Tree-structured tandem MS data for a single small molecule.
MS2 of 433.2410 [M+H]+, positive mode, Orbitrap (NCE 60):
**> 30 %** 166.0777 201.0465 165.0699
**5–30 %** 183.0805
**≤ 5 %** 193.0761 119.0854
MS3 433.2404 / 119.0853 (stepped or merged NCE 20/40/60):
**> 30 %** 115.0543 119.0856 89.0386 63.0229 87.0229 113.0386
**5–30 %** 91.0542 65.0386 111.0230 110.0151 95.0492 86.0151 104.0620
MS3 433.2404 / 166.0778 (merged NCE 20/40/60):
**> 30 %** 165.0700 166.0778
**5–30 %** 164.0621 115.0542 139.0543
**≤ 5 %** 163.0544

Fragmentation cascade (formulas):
C28H34ClN2+, minus C19H23ClN2 gives C9H11+
C28H34ClN2+, minus C15H24ClN2 gives C13H10+
1. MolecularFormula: C28H33ClN2
2. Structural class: Diphenylmethanes
3. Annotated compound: Buclizine
4. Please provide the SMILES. Clc1ccc(C(c2ccccc2)N2CCN(Cc3ccc(C(C)(C)C)cc3)CC2)cc1
